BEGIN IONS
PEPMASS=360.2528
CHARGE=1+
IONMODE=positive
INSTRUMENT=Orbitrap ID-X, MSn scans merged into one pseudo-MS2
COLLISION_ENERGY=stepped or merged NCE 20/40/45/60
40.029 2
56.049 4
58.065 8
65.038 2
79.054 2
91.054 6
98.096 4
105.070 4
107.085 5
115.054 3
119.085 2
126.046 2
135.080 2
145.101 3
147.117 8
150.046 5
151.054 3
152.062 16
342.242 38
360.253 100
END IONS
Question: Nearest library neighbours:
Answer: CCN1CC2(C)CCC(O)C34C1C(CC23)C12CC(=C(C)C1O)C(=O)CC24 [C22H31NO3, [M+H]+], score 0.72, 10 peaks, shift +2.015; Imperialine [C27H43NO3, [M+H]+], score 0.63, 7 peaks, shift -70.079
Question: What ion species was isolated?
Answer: [M+H]+
Question: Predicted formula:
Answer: C22H33NO3
Question: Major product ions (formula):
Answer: 342.242 C22H32NO2+, 147.117 C11H15+, 107.085 C8H11+, 105.070 C8H9+, 98.096 C6H12N+, 91.054 C7H7+, 58.065 C3H8N+, 56.049 C3H6N+
Question: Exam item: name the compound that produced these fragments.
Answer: 12-epi-Napelline
Question: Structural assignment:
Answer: C=C1C2CC3(C1O)C1CC4C5(C)CCC(O)C4(C1N(CC)C5)C3CC2O
Question: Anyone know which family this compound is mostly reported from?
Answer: Ranunculaceae
